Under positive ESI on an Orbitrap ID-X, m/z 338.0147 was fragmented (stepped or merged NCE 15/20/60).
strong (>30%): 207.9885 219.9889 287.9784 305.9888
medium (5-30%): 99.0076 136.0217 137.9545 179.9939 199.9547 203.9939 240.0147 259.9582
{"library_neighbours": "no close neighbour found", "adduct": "[M+H]+", "neutral_mass": "337.0079", "candidate_formulas": "C16H8N3O2PS (-0.2 ppm), C15H10ClFNO3P (+1.0 ppm), C14H11NO5S2 (-1.3 ppm), C10H10ClF5NO2P (+4.9 ppm); 47 CHNOPSFCl formulas within 5 ppm", "formula": "C14H11NO5S2", "precursor_ion": "C14H12NO5S2+", "smiles": "COC(=O)c1sc(-c2cccs2)cc1NC(=O)C=CC(=O)O"}
